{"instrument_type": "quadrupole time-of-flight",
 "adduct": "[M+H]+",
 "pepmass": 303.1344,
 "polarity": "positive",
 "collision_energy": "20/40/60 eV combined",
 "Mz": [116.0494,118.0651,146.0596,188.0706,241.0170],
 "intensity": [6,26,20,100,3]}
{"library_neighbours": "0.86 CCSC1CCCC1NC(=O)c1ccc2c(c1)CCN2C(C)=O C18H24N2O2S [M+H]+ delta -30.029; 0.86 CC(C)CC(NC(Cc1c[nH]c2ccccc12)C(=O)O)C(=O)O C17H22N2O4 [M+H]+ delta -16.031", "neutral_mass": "302.1267", "formula": "C16H18N2O4", "smiles": "CC(=O)N1CCc2cc(C(=O)N(CC(=O)O)C3CC3)ccc21"}
